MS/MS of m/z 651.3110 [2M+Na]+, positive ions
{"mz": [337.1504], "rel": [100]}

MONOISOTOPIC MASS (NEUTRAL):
314.1606
Neutral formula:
C16H21F3N2O
Major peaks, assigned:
337.1504 C16H21F3N2NaO+
MS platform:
Bruker timsTOF Pro 2
Collision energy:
40 eV
CCS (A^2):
239.9
